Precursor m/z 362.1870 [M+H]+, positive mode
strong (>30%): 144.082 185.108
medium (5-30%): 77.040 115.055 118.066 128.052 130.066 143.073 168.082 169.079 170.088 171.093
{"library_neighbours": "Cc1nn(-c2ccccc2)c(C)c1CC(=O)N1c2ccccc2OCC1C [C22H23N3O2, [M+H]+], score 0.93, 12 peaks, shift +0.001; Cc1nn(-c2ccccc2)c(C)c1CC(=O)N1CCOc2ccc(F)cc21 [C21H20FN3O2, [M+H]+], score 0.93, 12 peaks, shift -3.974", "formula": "C22H23N3O2", "precursor_ion": "C22H24N3O2+", "diagnostic_ions": "77.040 = phenyl", "smiles": "Cc1ccc2c(c1)OCCN2C(=O)Cc1c(C)nn(-c2ccccc2)c1C", "instrument": "Bruker timsTOF Pro 2", "collision_energy": "60 eV", "ccs": "191.9"}
